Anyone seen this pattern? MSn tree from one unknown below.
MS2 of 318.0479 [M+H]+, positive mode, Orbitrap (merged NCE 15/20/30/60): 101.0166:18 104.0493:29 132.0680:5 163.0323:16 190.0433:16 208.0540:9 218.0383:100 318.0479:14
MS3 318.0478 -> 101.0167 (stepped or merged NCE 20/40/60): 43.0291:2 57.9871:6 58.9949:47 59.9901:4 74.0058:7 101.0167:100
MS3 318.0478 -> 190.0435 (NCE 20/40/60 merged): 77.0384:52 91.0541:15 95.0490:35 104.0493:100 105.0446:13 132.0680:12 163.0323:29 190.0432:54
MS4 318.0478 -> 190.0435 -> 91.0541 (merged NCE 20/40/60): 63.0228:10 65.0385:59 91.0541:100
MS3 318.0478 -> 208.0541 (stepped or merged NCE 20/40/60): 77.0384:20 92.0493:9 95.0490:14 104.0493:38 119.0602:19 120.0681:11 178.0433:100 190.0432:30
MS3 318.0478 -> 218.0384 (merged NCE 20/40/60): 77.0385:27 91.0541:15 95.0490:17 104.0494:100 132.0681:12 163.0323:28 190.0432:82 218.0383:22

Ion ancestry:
C13H12N5OS2+ -(C10H7N3OS)-> C3H5N2S+
C13H12N5OS2+ -(C4H4N2OS)-> C9H8N3S+
C13H12N5OS2+ -(C3H4N2S)-> C10H8N3OS+
- What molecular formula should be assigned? C13H11N5OS2
- Identify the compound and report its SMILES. O=C(CSc1ncn(-c2ccccc2)n1)Nc1nccs1
